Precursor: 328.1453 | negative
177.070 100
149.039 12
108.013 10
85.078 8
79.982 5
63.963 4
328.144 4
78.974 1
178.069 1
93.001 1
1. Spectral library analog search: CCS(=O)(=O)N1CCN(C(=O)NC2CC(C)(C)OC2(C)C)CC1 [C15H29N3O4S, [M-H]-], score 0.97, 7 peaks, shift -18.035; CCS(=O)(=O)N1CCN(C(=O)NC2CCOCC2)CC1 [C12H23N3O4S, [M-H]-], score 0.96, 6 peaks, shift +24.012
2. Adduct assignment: [M-H]-
3. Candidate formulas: C21H19N3O (-0.7 ppm), C13H23N5O3S (+1.3 ppm), C8H18F3N9O2 (-3.0 ppm), C10H22ClF2N7O (-5.1 ppm); 41 CHNOPSFCl formulas within 10 ppm
4. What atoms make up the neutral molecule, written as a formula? C13H23N5O3S
5. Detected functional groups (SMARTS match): sulfonamide, urea, piperazine, pyrazole
6. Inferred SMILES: CCc1nn(C)cc1NC(=O)N1CCN(S(=O)(=O)CC)CC1
7. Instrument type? Bruker timsTOF Pro 2
8. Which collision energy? stepped 20/40/60 eV
9. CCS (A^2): 180.9
